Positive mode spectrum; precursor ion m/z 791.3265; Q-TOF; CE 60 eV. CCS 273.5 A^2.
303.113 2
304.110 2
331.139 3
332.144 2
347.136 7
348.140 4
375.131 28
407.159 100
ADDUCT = [2M+Na]+
FORMULA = C21H24N2O5
SMILES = COC1(CNC(=O)c2cccn(Cc3cccc(C)c3)c2=O)CC(C(=O)O)C1
